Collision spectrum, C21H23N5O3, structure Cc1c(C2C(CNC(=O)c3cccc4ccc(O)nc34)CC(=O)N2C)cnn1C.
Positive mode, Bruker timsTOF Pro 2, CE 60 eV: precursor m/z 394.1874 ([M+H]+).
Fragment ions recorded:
M/Z  int  label
172.0399  1.000  C10H6NO2+
110.0604  0.619  C6H8NO+
116.0497  0.457  C8H6N+
147.0924  0.401  C9H11N2+
135.0919  0.360  C8H11N2+
82.0654  0.246  C5H8N+
175.0871  0.173  C10H11N2O+
144.0447  0.147  C9H6NO+
CCS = 189.3
